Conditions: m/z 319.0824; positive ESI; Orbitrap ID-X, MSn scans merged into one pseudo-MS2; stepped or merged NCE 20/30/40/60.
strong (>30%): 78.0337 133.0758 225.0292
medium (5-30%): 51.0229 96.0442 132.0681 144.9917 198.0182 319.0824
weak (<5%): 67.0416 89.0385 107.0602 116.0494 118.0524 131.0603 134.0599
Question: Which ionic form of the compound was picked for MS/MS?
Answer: [M+H]+
Question: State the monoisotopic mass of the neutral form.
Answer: 318.0751
Question: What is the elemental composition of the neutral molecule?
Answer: C15H12F2N4S
Question: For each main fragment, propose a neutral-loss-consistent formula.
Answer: 225.0292 C10H7F2N2S+; 198.0182 C9H6F2NS+; 133.0758 C8H9N2+; 132.0681 C8H8N2+; 78.0337 C5H4N+
Question: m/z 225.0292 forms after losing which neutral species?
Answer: C5H6N2
Question: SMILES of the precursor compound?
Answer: Fc1cc(F)c2nc(NC3CN(c4ccccn4)C3)sc2c1
